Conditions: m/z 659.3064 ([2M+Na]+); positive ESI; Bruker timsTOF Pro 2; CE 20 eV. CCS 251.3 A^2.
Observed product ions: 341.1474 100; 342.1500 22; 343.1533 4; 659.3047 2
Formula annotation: C17H22N2O4
